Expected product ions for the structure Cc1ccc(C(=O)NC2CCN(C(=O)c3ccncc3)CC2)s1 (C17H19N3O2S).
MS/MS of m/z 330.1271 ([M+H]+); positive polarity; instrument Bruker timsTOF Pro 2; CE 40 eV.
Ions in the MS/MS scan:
                    Mass    RelativeIntensity (%)               annotation
==========================================================================
                189.1030                        8               C11H13N2O+
                135.0558                       21                 C7H7N2O+
                125.0061                      100                  C6H5OS+
                106.0292                        9                  C6H4NO+
                 97.0113                        2                   C5H5S+
                 82.0653                        2                   C5H8N+
                 80.0497                       16                   C5H6N+
Collision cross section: 186.8
